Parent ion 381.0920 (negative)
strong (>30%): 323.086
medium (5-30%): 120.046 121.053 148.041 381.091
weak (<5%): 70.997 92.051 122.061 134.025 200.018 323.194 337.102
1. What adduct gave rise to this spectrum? [M-H]-
2. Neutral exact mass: 382.0987
3. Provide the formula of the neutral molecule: C20H18N2O4S
4. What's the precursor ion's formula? C20H17N2O4S-
5. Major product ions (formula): 337.102 C19H17N2O2S-; 323.086 C18H15N2O2S-; 148.041 C8H6NO2-; 122.061 C7H8NO-; 121.053 C7H7NO-; 120.046 C7H6NO-
6. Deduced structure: Cc1cc(OCC(=O)O)ccc1NC(=O)Cc1csc(-c2ccccc2)n1
7. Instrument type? Bruker timsTOF Pro 2
8. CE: stepped 20/40/60 eV
9. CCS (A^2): 189.8
